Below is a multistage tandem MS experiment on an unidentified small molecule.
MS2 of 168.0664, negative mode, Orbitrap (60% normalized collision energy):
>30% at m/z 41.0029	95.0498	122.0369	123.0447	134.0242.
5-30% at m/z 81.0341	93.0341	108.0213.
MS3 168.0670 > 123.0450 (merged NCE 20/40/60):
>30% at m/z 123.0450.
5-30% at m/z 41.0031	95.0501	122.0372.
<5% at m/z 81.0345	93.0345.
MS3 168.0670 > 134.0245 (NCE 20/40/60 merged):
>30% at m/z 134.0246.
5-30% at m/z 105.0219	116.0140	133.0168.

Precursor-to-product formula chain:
C8H10NO3- -(CH3NO)-> C7H7O2-
C8H10NO3- -(CH6O)-> C7H4NO2-
What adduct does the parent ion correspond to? [M-H]-. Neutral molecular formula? C8H11NO3. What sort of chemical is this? Phenols / Benzenediols. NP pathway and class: Alkaloids / Tyrosine alkaloids / Phenylethylamines. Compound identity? norepinephrine. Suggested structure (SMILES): NCC(O)c1ccc(O)c(O)c1. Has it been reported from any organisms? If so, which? Vicia faba, Portulaca oleracea, Homo sapiens and others.
